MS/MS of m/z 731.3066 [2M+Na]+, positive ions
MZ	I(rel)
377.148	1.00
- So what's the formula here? C20H22N2O4
- PRECURSOR_FORMULA: C40H44N4NaO8+
- Which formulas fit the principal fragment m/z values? 377.148 C20H22N2NaO4+
- Instrument: Bruker timsTOF Pro 2
- CE: 20 eV
- CCS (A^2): 266.4
